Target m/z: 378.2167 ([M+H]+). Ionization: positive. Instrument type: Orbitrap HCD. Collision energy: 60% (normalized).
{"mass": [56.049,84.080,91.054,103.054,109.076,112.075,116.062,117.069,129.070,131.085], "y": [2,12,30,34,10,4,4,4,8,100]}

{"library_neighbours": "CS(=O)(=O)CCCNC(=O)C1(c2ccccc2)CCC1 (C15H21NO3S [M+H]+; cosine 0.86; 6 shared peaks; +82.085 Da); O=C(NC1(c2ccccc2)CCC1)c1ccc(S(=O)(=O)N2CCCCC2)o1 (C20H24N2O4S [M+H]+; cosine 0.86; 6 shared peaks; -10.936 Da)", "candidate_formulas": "C15H31N5O4S (-0.7 ppm), C13H25F2N9O2 (-1.3 ppm), C23H27N3O2 (-2.4 ppm), C17H32ClN3O4 (+3.4 ppm), C21H26F3N3 (+4.1 ppm); 22 CHNOPSFCl formulas within 5 ppm", "formula": "C23H27N3O2", "fragments": "131.085 C10H11+; 129.070 C10H9+; 117.069 C9H9+; 116.062 C9H8+; 109.076 C6H9N2+; 103.054 C8H7+; 91.054 C7H7+; 84.080 C5H10N+", "smiles": "Cc1ccc(NC(=O)C2CCCN(C(=O)C3(c4ccccc4)CCC3)C2)nc1"}
